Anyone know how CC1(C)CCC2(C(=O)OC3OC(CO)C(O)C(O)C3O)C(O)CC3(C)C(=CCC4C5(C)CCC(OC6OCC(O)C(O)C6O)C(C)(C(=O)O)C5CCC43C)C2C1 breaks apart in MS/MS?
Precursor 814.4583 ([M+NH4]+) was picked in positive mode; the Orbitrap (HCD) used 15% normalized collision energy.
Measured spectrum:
150.0760:7 180.0866:25 221.1535:8[C14H21O2+] 249.1845:12[C16H25O2+] 411.3264:14[C28H43O2+] 421.3107:7[C29H41O2+] 423.3252:10[C29H43O2+] 439.3213:75[C29H43O3+] 457.3317:100[C29H45O4+] 467.3157:15[C30H43O4+] 485.3270:49[C30H45O5+] 503.3374:21[C30H47O6+]
